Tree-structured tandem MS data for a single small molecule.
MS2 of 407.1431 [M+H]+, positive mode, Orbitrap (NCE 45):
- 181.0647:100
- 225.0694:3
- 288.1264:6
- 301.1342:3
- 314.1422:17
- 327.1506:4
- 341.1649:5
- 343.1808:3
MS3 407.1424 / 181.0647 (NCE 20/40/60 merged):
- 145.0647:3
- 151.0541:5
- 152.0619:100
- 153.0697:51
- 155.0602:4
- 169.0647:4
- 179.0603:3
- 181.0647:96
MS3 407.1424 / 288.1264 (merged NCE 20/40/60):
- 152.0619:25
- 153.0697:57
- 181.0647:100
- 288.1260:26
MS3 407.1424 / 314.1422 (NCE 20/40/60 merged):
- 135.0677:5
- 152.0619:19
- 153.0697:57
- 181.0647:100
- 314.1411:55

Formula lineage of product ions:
C23H23N2O3S+, minus C10H14N2O2S gives C13H9O+
C23H23N2O3S+, minus C4H7O2S gives C19H16N2O+
C23H23N2O3S+, minus C2H5O2S gives C21H18N2O+
Question: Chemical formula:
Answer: C23H22N2O3S
Question: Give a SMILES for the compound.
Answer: O=C(Nc1ccc(N2CCCCS2(=O)=O)cc1)c1ccc(-c2ccccc2)cc1
